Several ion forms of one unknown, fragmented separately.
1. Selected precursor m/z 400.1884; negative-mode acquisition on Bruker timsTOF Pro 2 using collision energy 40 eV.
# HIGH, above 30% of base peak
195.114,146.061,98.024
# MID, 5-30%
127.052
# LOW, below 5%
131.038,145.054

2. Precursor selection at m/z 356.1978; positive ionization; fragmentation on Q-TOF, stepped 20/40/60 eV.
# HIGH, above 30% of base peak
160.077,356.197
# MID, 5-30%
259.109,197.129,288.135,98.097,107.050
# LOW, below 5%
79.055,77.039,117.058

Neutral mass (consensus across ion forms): 355.1902 from 400.1884 as [M+HCOO]-, 355.1905 from 356.1978 as [M+H]+
{"formula": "C20H25N3O3", "fragments": "from the [M+H]+ precursor, 288.135 C15H18N3O3+, 259.109 C14H15N2O3+, 197.129 C10H17N2O2+, 160.077 C10H10NO+, 98.097 C6H12N+", "smiles": "O=C1CC(C(=O)NCCc2nc3c(C)cccc3o2)CN1C1CCCC1", "name": "1-cyclopentyl-N-[2-(4-methyl-1,3-benzoxazol-2-yl)ethyl]-5-oxopyrrolidine-3-carboxamide"}
